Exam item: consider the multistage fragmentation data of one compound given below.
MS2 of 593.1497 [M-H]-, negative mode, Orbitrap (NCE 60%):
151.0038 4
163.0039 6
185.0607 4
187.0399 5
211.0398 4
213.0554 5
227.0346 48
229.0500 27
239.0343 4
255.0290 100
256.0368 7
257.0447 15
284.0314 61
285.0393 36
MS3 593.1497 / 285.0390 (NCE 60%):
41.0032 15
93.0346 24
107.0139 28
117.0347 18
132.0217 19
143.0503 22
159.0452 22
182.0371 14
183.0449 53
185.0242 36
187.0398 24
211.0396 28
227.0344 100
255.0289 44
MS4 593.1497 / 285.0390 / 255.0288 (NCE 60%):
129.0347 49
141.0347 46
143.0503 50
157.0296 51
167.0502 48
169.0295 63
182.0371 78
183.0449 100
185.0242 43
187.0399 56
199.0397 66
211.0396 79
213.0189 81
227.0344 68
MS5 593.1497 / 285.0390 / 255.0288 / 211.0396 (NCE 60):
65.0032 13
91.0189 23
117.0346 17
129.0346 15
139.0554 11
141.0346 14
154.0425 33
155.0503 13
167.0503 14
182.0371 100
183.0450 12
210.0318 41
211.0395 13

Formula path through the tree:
C27H29O15-, minus C12H20O9 gives C15H9O6-, minus CH2O gives C14H7O5-, minus CO2 gives C13H7O3-
Question: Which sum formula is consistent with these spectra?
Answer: C27H30O15
Question: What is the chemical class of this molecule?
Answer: Flavonoid glycosides
Question: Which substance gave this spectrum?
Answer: 3''-O-L-Rhamnopyranosylastragalin
Question: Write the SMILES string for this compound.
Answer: c1(O)ccc(-c2oc3cc(O)cc(O)c3c(=O)c2OC2OC(CO)C(O)C(OC3OC(C)C(O)C(O)C3O)C2O)cc1
